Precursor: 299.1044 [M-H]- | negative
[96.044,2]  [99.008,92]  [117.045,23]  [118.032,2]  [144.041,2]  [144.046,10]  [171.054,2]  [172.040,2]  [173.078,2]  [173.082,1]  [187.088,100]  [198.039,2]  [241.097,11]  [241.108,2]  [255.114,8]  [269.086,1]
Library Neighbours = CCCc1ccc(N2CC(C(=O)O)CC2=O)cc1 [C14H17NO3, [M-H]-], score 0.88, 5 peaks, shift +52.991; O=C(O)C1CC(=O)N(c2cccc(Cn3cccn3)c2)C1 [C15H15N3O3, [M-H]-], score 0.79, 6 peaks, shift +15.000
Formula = C16H16N2O4
Fragments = 255.114 C15H15N2O2-, 241.097 C14H13N2O2-, 187.088 C11H11N2O-, 144.046 C9H6NO-, 99.008 C4H3O3-
Smiles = Cc1nc(-c2cccc(N3CC(C(=O)O)CC3=O)c2)oc1C
Instrument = Bruker timsTOF Pro 2
Collision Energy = 40 eV
Ccs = 184.8
